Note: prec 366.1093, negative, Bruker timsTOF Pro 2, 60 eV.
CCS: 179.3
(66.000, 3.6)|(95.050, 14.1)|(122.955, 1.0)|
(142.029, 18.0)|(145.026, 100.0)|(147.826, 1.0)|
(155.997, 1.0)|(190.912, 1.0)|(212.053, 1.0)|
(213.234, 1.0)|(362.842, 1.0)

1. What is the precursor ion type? [M+Cl]-
2. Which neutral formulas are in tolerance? C16H20F3NO3 (+1.1 ppm), C14H22F5NS (+1.8 ppm), C19H22FNOS (-2.2 ppm), C9H17F4N7O2 (+5.8 ppm); 49 CHNOPSFCl formulas within 10 ppm
3. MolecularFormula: C16H20F3NO3
4. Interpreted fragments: 145.026 C7H4F3-, 95.050 C6H7O-
5. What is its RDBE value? 6
6. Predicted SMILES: O=C(NC(CO)c1ccccc1C(F)(F)F)C1(O)CCCCC1
